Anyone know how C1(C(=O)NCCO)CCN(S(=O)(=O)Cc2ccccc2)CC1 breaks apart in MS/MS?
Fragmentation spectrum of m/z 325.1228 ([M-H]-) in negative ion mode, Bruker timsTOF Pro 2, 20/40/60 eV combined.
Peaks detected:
Abundant (over 30%): 78.974, 170.028, 171.115, 325.123 | Less abundant (5 to 30%): 63.962, 169.097 | Low abundance (up to 5%): 121.031, 155.018
Ion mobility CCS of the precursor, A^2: 172.5
